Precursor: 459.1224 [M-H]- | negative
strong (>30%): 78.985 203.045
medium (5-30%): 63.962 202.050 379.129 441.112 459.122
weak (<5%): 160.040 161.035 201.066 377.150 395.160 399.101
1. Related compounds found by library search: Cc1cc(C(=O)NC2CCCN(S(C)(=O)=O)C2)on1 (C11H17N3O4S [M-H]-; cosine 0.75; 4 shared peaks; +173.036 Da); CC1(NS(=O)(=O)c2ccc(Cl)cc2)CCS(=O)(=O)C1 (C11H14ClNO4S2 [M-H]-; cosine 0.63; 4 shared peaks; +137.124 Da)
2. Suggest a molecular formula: C22H24N2O7S
3. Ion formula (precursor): C22H23N2O7S-
4. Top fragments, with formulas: 203.045 C10H7N2O3-; 202.050 C11H8NO3-; 78.985 CH3O2S-
5. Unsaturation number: 12
6. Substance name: Apremilast
7. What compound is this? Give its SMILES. CCOc1cc(C(CS(C)(=O)=O)N2C(=O)c3cccc(NC(C)=O)c3C2=O)ccc1OC
8. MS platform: Orbitrap ID-X
9. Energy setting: NCE 30
